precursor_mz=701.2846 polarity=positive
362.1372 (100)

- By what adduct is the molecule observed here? [2M+Na]+
- MONOISOTOPIC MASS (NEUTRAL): 339.1471
- Identify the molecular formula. C20H21NO4
- Product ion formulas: 362.1372 C20H21NNaO4+
- Which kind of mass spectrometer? Bruker timsTOF Pro 2
- Energy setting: 40 eV
- Collision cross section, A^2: 258.3
